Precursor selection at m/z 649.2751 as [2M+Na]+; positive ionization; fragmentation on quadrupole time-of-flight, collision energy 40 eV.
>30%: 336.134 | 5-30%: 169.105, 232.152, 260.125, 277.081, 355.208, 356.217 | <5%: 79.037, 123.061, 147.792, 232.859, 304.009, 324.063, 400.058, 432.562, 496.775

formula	C17H19N3O3
rdbe	10
smiles	CC(CN(C(=O)c1ccc(-n2cccn2)cc1)C1CC1)C(=O)O
